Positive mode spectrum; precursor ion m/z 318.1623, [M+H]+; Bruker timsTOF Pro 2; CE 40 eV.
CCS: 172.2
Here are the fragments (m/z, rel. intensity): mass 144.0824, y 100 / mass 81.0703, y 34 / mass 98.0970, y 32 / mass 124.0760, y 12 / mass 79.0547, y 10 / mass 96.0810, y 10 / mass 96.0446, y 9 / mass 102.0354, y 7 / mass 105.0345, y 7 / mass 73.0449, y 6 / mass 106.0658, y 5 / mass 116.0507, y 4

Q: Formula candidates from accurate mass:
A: C15H25FNO3P (-1.8 ppm), C17H20FN3O2 (+3.4 ppm), C12H20F5N3O (+7.5 ppm), C15H28NO2PS (-8.9 ppm); 31 CHNOPSFCl formulas within 10 ppm
Q: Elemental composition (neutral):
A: C17H20FN3O2
Q: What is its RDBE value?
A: 9
Q: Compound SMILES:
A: Cc1noc(-c2ccccc2)c1NC(=O)N1CCCC(C)(F)C1
Q: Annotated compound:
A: 3-fluoro-3-methyl-N-(3-methyl-5-phenyl-1,2-oxazol-4-yl)piperidine-1-carboxamide
